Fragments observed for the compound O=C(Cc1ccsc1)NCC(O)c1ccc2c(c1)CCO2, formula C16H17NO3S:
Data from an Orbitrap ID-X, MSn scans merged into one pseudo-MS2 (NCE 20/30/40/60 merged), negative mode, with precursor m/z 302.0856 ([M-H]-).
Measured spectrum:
41.998:8[CNO-] 52.019:18[C3H2N-] 84.009:5[C3H2NO2-] 87.996:85 129.023:56 182.027:7[C8H8NO2S-] 187.039:100[C11H7O3-] 228.994:4 302.084:28[C16H16NO3S-]
